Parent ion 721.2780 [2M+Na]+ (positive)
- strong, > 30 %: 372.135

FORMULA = C17H23N3O3S
PRECURSOR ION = C34H46N6NaO6S2+
INSTRUMENT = Bruker timsTOF Pro 2
COLLISION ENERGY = 20 eV
CCS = 262.8
